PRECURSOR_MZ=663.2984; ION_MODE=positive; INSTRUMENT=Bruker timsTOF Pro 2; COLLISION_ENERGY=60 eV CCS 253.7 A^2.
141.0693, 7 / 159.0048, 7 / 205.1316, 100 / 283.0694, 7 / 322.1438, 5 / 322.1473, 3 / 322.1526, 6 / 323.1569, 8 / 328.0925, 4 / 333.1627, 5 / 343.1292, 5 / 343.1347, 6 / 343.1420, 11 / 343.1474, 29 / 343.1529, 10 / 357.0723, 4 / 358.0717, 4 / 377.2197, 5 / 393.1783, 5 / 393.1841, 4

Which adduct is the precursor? [2M+Na]+. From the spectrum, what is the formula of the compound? C17H21FN2O3. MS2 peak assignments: 205.1316 C10H18N2NaO+. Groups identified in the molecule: amide; phenol; benzene ring; aryl fluoride. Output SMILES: O=C(NC1CCCC(C(=O)NC2CC2)C1)c1cc(F)ccc1O. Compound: N-[3-(cyclopropylcarbamoyl)cyclohexyl]-5-fluoro-2-hydroxybenzamide.
